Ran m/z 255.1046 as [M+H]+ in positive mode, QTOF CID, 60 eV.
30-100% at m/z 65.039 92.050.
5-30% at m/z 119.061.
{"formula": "C14H11FN4", "smiles": "Fc1cccc2c(NCc3cccnc3)ncnc12"}
